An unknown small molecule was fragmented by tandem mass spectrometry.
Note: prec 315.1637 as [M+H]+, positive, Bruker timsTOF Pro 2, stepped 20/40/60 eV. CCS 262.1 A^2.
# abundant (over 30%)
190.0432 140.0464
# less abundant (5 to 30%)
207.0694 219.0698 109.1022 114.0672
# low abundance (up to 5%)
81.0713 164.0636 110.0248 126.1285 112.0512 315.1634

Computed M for [M+H]+: 315.1637 - 1.0073 = 314.1564
Taking C14H20F2N4O2 from the 32 candidates at 10 ppm (+3.2 ppm error, RDBE 6).
Observed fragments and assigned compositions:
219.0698 C7H9F2N4O2+, loss of C7H12
207.0694 C6H9F2N4O2+, loss of C8H12
190.0432 C6H6F2N3O2+, loss of C8H15N
140.0464 C5H6N3O2+, loss of C9H15F2N
114.0672 C4H8N3O+, loss of C10H13F2NO
109.1022 C8H13+, loss of C6H8F2N4O2
Observed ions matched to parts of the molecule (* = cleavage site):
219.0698 *CNC(=O)Nc1cc(OC(F)F)n(C)n1
207.0694 *NC(=O)Nc1cc(OC(F)F)n(C)n1
190.0432 *C(=O)Nc1cc(OC(F)F)n(C)n1
140.0464 *Oc1cc(NC(*)=O)nn1C
The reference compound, Cn1nc(NC(=O)NCC2(C3CC3)CCC2)cc1OC(F)F, has the formula C14H20F2N4O2.
